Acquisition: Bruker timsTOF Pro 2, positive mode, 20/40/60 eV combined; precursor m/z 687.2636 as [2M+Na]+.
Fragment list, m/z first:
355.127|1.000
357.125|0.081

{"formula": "C15H22F2N2O2S"}
